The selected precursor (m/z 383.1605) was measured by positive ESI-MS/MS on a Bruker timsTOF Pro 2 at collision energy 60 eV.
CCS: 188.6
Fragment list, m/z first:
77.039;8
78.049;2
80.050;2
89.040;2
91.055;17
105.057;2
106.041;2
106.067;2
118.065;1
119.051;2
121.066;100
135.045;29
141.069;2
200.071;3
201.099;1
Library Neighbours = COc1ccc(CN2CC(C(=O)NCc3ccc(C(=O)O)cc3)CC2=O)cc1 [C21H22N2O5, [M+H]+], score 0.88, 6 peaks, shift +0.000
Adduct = [M+H]+
Formula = C21H22N2O5
Precursor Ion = C21H23N2O5+
Fragments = 200.071 C12H10NO2+; 135.045 C8H7O2+; 121.066 C8H9O+; 91.055 C7H7+; 77.039 C6H5+
Diagnostic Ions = 121.066 = methoxybenzyl, 91.055 = benzyl/tropylium, 77.039 = phenyl
Smiles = COc1ccc(CN2CC(C(=O)NCc3cccc(C(=O)O)c3)CC2=O)cc1
